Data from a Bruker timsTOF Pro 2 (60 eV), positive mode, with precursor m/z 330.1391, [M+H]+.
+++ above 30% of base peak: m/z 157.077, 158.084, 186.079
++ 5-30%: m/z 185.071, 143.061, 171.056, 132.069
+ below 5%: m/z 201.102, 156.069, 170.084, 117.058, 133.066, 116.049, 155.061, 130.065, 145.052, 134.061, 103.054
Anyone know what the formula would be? C16H19N5OS. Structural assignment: CCc1nsc(NC(c2cccc(OC)c2)c2nccn2C)n1.
